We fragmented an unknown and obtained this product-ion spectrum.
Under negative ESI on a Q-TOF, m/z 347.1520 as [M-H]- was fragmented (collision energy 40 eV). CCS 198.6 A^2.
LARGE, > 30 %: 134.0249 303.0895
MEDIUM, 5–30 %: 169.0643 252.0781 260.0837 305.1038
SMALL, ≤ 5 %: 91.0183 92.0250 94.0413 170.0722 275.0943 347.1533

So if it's [M-H]-, the molecule itself is 347.1520 + 1.0073 = 348.1593 Da.
Formula: C20H20N4O2, +1.9 ppm, RDBE 13 (one of 63 candidates at 10 ppm).
How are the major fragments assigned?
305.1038 C17H13N4O2-, loss of propene (C3H6)
303.0895 C17H11N4O2-, loss of C3H8
170.0722 C10H8N3-, loss of C10H11NO2
134.0249 C7H4NO2-, loss of C13H15N3
92.0250 C4H2N3-, loss of C16H17NO2
Matched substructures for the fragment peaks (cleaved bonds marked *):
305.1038 *Oc1cccc(NC(=O)c2cccc(Nc3ncccn3)c2)c1
303.0895 *Oc1cccc(NC(=O)c2cccc(Nc3ncccn3)c2)c1
170.0722 *c1cccc(Nc2ncccn2)c1
134.0249 *Oc1cccc(NC(*)=O)c1
Taken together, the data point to CC(C)Oc1cccc(NC(=O)c2cccc(Nc3ncccn3)c2)c1 (C20H20N4O2).
